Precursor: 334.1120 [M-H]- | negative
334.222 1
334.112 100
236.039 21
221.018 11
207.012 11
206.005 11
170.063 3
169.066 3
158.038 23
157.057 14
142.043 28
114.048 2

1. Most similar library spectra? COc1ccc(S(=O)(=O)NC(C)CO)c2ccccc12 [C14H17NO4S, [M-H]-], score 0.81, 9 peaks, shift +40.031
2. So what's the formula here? C17H21NO4S
3. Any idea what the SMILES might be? COc1ccc(S(=O)(=O)NC2CCCCC2O)c2ccccc12
4. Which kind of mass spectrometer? Bruker timsTOF Pro 2
5. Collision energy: 20/40/60 eV combined
6. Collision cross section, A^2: 178.9
